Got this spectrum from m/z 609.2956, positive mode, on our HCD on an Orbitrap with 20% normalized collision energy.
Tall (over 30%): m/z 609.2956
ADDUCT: [M+H]+
NEUTRAL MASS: 608.2886
FORMULA: C37H40N2O6
PRECURSOR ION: C37H41N2O6+
